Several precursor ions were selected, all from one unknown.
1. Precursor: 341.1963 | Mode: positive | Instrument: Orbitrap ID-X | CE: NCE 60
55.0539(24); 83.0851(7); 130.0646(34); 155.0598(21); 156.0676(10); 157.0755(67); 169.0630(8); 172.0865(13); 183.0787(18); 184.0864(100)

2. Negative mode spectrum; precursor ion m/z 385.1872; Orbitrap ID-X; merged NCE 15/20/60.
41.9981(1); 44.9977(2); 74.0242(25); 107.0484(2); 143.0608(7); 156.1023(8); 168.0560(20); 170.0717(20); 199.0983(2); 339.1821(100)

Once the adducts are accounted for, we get 340.1890 from 341.1963 as [M+H]+, 340.1890 from 385.1872 as [M+HCOO]-.
Formula: C19H24N4O2
Fragments: from the [M+HCOO]- precursor, 339.1821 C19H23N4O2-, 170.0717 C10H8N3-, 168.0560 C10H6N3-, 156.1023 C8H14NO2-, 74.0242 C2H4NO2-
Smiles: N1(C(=O)COC2CCCCC2)CCc2[nH]cnc2C1c1cccnc1
